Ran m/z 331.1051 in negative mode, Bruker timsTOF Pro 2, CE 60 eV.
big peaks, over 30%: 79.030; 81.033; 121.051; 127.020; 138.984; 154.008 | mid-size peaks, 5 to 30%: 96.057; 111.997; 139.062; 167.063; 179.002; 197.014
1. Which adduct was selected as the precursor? [M-H]-
2. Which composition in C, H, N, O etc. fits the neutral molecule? C13H18F2N4O2S
3. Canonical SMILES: CSc1nn(C)c(NC(=O)C2CCCC(F)(F)C2)c1C(N)=O
